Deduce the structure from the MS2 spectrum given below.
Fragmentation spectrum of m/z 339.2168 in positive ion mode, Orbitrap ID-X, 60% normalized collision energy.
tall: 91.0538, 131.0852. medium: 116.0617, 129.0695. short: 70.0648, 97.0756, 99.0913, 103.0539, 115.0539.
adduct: [M+H]+
formula: C20H26N4O
smiles: CC(=Cc1ccccc1)CN1CCN(C)C(c2nc(C3CC3)no2)C1
